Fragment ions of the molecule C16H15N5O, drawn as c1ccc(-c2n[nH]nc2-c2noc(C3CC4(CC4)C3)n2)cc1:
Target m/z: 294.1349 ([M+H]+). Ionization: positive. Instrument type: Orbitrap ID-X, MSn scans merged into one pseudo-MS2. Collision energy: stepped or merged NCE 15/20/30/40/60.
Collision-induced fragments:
abundant: 79.054 / 81.070 / 104.049 / 131.060
less abundant: 53.039 / 67.054 / 77.039 / 95.049 / 109.065 / 158.071 / 186.077 / 294.136
